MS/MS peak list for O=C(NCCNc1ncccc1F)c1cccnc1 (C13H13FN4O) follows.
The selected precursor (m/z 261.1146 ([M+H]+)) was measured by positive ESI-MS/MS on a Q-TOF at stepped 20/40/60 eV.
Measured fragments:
78.035 / 32
106.030 / 45 <C6H4NO+>
113.052 / 7 <C5H6FN2+>
139.067 / 21 <C7H8FN2+>
149.072 / 100 <C8H9N2O+>
243.105 / 20 <C13H12FN4+>
261.115 / 31 <C13H14FN4O+>
Ion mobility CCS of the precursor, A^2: 157.0
